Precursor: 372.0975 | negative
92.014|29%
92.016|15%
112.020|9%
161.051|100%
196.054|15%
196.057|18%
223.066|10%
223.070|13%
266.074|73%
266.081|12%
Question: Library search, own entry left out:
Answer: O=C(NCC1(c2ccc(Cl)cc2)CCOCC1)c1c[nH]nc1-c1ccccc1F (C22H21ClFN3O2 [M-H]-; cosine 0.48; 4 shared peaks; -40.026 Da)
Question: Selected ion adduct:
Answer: [M+HCOO]-
Question: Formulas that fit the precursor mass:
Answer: C15H13F4N3O (-0.5 ppm), C14H21Cl2F2NO (+7.6 ppm), C11H19ClF5NO2 (-9.6 ppm); 59 CHNOPSFCl formulas within 10 ppm
Question: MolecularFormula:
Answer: C15H13F4N3O
Question: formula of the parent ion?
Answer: C16H14F4N3O3-
Question: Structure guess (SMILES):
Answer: N1(c2ccc3ccc(F)cc3n2)CC(C(N)=O)C(C(F)(F)F)C1
Question: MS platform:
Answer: Bruker timsTOF Pro 2
Question: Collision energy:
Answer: 40 eV
Question: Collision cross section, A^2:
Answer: 180.4
